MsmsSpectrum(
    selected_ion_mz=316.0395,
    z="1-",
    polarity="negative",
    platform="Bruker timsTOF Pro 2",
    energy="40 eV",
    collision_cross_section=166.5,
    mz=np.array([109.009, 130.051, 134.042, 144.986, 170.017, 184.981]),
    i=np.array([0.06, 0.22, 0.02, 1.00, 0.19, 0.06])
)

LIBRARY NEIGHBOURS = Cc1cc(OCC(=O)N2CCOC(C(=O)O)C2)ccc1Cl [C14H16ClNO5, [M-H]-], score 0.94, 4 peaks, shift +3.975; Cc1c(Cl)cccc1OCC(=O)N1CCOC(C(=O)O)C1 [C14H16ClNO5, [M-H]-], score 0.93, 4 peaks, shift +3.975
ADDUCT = [M-H]-
CANDIDATE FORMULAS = C13H13ClFNO5 (+0.5 ppm), C14H14ClF2NOS (+4.8 ppm), C11H13Cl2N5O2 (+6.8 ppm); 72 CHNOPSFCl formulas within 10 ppm
FORMULA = C13H13ClFNO5
FRAGMENTS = 170.017 C8H6ClFN-, 144.986 C6H3ClFO-, 130.051 C5H8NO3-
SMILES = C1COC(C(=O)O)CN1C(=O)COc1ccc(F)c(Cl)c1
